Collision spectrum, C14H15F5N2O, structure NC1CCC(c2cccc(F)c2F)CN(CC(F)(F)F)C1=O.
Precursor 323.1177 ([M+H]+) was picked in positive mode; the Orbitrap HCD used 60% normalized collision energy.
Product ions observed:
mz: [278.0968, 250.0652, 196.0932, 195.0855, 168.0619, 167.0669, 167.0536, 166.0462, 164.0431, 153.0508, 151.0601, 151.0353, 138.0523, 133.0446, 127.0351, 112.0366, 110.0209, 92.0303, 68.0492, 56.0493]
h: [35, 17, 85, 6, 27, 8, 5, 6, 9, 100, 6, 6, 11, 16, 38, 33, 10, 5, 5, 4]
label: ["C13H13F5N+", "C11H9F5N+", "C11H12F2N+", "C11H11F2N+", "C9H8F2N+", "C10H9F2+", "C9H7F2N+", "C9H6F2N+", "C10H6F2+", "C9H7F2+", "C6H8F3N+", "C9H5F2+", "C5H7F3N+", "C9H6F+", "C7H5F2+", "C3H5F3N+", "C3H3F3N+", "C3H4F2N+", "C4H6N+", "C3H6N+"]
